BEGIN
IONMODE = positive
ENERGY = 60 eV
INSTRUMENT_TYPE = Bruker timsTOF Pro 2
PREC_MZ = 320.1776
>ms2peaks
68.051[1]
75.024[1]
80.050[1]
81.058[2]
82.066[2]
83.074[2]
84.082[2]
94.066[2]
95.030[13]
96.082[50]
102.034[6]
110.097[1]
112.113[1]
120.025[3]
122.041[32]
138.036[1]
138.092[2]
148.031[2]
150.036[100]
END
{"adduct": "[M+H]+", "formula": "C17H22FN3O2", "smiles": "CCNC(=O)CC1CCCCN1Cc1nc2cc(F)ccc2o1"}
